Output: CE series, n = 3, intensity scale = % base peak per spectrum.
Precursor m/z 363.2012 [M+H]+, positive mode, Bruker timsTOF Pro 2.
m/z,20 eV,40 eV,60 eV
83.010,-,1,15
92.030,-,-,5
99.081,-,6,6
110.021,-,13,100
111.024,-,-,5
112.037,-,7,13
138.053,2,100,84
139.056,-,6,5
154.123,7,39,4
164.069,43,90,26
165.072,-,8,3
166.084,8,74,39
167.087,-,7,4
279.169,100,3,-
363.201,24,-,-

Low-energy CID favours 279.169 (C13H22F3N2O+), whereas high-energy CID favours 110.021 (C3H3F3N+).
formula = C16H25F3N4O2
smiles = Cc1noc(C(NC2CCN(CC(F)(F)F)CC2)C2CCOCC2)n1
